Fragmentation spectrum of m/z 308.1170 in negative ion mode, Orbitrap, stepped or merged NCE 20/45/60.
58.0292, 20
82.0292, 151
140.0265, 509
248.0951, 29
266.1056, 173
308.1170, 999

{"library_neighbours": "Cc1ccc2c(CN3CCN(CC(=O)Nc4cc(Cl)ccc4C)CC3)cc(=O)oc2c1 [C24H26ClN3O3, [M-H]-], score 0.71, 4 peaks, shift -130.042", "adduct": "[M-H]-", "formula": "C15H20ClN3O2", "fragments": "266.1056 C13H17ClN3O-; 82.0292 C4H4NO-", "neutral_losses": "C2H2O (ketene) to 266.1056", "smiles": "CC(=O)N1CCN(CC(=O)Nc2cc(Cl)ccc2C)CC1"}
